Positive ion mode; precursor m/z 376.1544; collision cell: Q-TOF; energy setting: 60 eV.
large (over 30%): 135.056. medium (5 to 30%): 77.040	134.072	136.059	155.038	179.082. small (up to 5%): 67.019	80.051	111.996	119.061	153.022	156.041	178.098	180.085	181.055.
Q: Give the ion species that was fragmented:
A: [M+H]+
Q: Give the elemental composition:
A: C18H22ClN5O2
Q: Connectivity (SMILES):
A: CC1Cc2c(C(=O)N3CCN(c4ccc(Cl)cn4)CC3)n[nH]c2C(C)O1
